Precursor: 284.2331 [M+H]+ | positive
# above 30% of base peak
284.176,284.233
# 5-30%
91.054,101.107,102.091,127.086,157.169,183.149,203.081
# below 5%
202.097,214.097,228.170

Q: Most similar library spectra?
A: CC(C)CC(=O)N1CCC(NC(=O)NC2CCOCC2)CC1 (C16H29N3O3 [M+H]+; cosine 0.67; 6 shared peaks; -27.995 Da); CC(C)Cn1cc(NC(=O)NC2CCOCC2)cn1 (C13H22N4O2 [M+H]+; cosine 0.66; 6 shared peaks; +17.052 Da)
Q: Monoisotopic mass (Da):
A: 283.2260
Q: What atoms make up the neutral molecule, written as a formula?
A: C15H29N3O2
Q: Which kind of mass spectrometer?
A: Orbitrap ID-X
Q: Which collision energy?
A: NCE 20%
